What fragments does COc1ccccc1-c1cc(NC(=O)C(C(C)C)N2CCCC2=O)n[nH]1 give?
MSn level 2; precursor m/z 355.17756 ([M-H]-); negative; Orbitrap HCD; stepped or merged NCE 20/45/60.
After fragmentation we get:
# HIGH (above 30% of base peak)
355.17762 [C19H23N4O3-],200.04601 [C10H6N3O2-],188.08231 [C10H10N3O-],173.05889 [C9H7N3O-]
# MID (5-30%)
214.06164 [C11H8N3O2-],199.03810 [C10H5N3O2-]
# LOW (below 5%)
144.04508 [C9H6NO-],84.04504 [C4H6NO-]
